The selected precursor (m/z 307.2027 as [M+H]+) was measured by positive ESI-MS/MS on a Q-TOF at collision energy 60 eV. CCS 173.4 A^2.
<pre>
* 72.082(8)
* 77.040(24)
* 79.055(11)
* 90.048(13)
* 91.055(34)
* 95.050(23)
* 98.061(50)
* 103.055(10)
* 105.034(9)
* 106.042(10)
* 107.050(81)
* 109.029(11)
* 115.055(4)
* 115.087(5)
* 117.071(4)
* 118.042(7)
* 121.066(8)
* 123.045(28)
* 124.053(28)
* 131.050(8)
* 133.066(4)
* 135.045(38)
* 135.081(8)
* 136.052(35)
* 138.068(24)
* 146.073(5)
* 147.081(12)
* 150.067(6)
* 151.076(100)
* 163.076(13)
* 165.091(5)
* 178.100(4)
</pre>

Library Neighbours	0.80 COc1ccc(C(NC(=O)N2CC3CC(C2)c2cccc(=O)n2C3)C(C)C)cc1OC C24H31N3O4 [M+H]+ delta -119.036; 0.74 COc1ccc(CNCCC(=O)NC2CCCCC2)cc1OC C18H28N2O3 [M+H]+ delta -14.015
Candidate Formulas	C17H26N2O3 (+3.5 ppm), C17H26F4 (-5.4 ppm), C12H27ClN6O (+6.3 ppm), C14H30N2O3S (-7.5 ppm), C10H23FN8O2 (+8.6 ppm); 15 CHNOPSFCl formulas within 10 ppm
Formula	C17H26N2O3
Diagnostic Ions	77.040 = phenyl
Smiles	COc1ccc(C(C)(C)CNC(=O)N2CCCC2)cc1OC
